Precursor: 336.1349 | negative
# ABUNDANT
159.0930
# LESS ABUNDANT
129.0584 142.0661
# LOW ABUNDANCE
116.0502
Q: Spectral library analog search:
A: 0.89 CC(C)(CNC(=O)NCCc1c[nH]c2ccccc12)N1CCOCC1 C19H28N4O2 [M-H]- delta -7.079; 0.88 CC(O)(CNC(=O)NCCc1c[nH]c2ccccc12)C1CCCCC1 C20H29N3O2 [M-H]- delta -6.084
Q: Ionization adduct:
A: [M-H]-
Q: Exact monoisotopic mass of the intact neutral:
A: 337.1426
Q: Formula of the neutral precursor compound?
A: C19H19N3O3
Q: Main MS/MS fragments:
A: 159.0930 C10H11N2-, 142.0661 C10H8N-, 129.0584 C9H7N-
Q: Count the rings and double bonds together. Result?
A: 12
Q: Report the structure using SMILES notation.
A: c1[nH]c2ccccc2c1CCNC(=O)NCc1ccc2c(c1)OCO2
Q: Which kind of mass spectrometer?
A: Bruker timsTOF Pro 2
Q: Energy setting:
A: 40 eV
Q: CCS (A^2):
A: 177.3
